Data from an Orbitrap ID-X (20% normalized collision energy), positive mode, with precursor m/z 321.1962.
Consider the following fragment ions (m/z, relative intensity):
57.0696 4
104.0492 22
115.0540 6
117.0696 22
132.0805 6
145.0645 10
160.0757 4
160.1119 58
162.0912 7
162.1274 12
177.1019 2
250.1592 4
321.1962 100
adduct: [M+H]+
fragments: 160.1119 C11H14N+, 117.0696 C9H9+, 104.0492 C7H6N+
diagnostic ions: 57.0696 = butyl cation
formula: C21H24N2O
groups: amide; benzene ring
smiles: CC(C)CC(=NNC(=O)C1CC1c1ccccc1)c1ccccc1
